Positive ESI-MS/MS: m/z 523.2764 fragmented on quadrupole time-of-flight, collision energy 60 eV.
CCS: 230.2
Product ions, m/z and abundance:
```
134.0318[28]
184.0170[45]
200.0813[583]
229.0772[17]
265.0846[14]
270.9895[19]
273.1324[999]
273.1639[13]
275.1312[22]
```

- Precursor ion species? [2M+Na]+
- State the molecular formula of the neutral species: C12H18N4O2
- Resolved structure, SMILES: CCNC(=O)C1(NC(=O)c2cc[nH]n2)CCCC1
